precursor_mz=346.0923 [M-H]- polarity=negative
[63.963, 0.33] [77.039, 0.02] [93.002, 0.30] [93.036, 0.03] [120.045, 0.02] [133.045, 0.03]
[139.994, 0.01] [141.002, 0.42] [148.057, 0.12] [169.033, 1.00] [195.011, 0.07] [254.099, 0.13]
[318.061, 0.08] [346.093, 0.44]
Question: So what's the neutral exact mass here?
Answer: 347.0991
Question: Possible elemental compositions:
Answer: C18H18FNO3S (+1.2 ppm), C13H13F4N5O2 (-2.8 ppm), C11H22ClNO9 (+3.7 ppm), C15H20Cl2FN3O (+8.2 ppm); 83 CHNOPSFCl formulas within 10 ppm
Question: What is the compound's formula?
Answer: C18H18FNO3S
Question: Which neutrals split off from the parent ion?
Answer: C2H4 (ethylene) to 318.061
Question: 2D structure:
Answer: Fc1ccc2c(c1)CCC2NC(=O)c1ccccc1S(=O)(=O)CC
Question: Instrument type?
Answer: Bruker timsTOF Pro 2
Question: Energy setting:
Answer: 20/40/60 eV combined
Question: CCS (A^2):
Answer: 178.3
